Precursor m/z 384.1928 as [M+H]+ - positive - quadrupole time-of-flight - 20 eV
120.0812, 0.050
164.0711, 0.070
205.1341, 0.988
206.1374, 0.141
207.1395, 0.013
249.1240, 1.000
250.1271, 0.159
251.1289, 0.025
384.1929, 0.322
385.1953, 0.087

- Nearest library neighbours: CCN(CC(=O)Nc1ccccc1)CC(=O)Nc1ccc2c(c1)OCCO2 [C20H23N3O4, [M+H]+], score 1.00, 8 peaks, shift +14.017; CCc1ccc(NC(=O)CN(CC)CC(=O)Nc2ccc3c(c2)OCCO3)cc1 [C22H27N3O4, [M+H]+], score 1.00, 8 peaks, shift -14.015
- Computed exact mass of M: 383.1845
- Which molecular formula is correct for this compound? C21H25N3O4
- Which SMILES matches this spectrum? N(C(=O)CN(CC)CC(=O)Nc1ccc2c(c1)OCCO2)c1ccc(C)cc1
